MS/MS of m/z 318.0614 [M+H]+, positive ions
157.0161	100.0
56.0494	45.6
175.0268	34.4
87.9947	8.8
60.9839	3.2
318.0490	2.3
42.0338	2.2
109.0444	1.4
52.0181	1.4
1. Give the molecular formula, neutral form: C13H11ClF3N3O
2. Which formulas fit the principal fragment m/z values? 157.0161 C6H6ClN2O+
3. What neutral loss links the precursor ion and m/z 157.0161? C7H6F3N
4. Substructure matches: amide, benzene ring, pyrazole, trifluoromethyl, aryl chloride
5. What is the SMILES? Cc1c(Cl)c(C(=O)Nc2ccc(C(F)(F)F)cc2)nn1C
6. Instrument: Orbitrap ID-X, MSn scans merged into one pseudo-MS2
7. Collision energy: merged NCE 20/30/40/60
